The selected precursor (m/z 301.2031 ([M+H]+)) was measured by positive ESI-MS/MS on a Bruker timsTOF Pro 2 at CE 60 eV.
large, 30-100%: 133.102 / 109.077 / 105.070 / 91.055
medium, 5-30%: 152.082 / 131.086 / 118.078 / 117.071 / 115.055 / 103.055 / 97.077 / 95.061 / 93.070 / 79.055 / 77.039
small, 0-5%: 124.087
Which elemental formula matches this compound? C17H24N4O. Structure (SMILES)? Cc1cc(C)c(CNC(=O)NCc2cc(C)nn2C)c(C)c1.
